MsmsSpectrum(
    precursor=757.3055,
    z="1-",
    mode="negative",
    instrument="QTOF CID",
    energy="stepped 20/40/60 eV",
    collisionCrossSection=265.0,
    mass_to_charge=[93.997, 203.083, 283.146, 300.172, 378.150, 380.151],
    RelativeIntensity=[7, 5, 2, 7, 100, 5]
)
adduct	[2M-H]-
fragments	300.172 C17H22N3O2-, 203.083 C11H11N2O2-, 93.997 CH4NO2S-
formula	C18H25N3O4S
groups	amide, sulfonamide, benzene ring
smiles	CS(=O)(=O)NC1CCCCC1NC(=O)c1ccc(C(=O)NC2CC2)cc1
